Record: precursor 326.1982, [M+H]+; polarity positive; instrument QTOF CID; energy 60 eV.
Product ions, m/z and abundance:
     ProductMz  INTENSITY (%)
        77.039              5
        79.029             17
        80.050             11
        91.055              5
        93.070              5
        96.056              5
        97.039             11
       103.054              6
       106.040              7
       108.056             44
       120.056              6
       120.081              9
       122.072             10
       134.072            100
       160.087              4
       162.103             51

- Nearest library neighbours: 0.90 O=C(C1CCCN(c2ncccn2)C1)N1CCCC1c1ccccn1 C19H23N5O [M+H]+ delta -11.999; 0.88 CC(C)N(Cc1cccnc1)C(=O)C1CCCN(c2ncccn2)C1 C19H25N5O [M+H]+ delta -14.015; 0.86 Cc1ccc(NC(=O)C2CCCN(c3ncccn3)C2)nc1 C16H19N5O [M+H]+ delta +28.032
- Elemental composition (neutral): C18H23N5O
- What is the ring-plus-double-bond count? 10
- Functional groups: amide; piperidine; pyrrolidine; pyrimidine
- Write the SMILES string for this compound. O=C(C1CCCN(c2ncccn2)C1)N1CCCC1c1ccc[nH]1
